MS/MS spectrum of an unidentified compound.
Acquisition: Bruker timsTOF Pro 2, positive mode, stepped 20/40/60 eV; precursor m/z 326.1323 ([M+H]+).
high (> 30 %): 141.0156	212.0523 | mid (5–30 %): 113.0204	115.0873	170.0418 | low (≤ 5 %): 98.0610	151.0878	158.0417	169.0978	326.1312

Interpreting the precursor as [M+H]+ gives M = 326.1323 - 1.0073, i.e. 325.1250 Da.
Formula: C15H17F2N3O3, +3.8 ppm, RDBE 8 (one of 47 candidates at 10 ppm).
Explaining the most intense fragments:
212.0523 C10H8F2NO2+, loss of C5H10N2O
170.0418 C8H6F2NO+, loss of C7H12N2O2
158.0417 C7H6F2NO+, loss of C8H12N2O2
141.0156 C7H3F2O+, loss of C8H15N3O2
115.0873 C5H11N2O+, loss of C10H7F2NO2
113.0204 C6H3F2+, loss of C9H15N3O3
Cleaved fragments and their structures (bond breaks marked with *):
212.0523 *C(=O)CCNC(=O)c1ccc(F)cc1F
170.0418 *CNC(=O)c1ccc(F)cc1F
158.0417 *NC(=O)c1ccc(F)cc1F
141.0156 *C(=O)c1ccc(F)cc1F
Identified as CN1CCC(NC(=O)CCNC(=O)c2ccc(F)cc2F)C1=O (molecular formula C15H17F2N3O3).
